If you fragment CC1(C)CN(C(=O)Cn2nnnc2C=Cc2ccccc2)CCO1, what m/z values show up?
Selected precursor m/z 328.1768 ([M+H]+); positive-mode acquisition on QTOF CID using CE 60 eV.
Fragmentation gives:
# Peak m/z|Intensity %
70.0659|10
72.0449|3
77.0393|3
79.0552|6
80.0501|2
81.0707|12
84.0815|2
86.0619|2
86.0976|4
94.0659|6
96.0812|5
98.0971|69
99.0683|4
103.0549|6
114.0926|7
128.1075|100
130.0660|3
Collision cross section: 189.5
